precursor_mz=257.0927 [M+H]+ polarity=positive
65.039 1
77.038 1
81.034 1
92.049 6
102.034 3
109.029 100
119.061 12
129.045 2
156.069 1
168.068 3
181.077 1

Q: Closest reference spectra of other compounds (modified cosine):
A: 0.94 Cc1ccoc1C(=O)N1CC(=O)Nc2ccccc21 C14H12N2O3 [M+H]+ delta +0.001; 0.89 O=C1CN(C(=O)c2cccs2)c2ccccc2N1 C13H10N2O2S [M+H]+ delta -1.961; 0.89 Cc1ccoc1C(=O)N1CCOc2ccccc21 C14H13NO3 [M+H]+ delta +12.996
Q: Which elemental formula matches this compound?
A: C14H12N2O3
Q: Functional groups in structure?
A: amide; lactam; benzene ring; furan
Q: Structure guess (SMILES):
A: Cc1ccc(C(=O)N2CC(=O)Nc3ccccc32)o1
Q: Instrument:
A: Bruker timsTOF Pro 2
Q: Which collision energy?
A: 60 eV
Q: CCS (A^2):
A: 154.4
